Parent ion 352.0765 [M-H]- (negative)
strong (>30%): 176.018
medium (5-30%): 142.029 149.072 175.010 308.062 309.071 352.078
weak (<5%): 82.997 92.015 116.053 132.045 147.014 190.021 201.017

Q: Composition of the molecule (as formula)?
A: C18H15N3O3S
Q: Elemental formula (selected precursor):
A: C18H14N3O3S-
Q: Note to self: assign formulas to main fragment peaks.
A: 309.071 C17H13N2O2S-; 308.062 C17H12N2O2S-; 176.018 C9H6NOS-; 175.010 C9H5NOS-; 149.072 C8H9N2O-
Q: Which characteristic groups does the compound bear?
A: amide, benzene ring, pyridine, thiophene
Q: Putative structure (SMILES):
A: NC(=O)Cc1ccc(NC(=O)c2ccc(-c3cccs3)[nH]c2=O)cc1
Q: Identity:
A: N-[4-(carbamoylmethyl)phenyl]-2-oxo-6-(thiophen-2-yl)-1,2-dihydropyridine-3-carboxamide
Q: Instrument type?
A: Bruker timsTOF Pro 2
Q: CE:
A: 40 eV
Q: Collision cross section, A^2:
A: 190.2
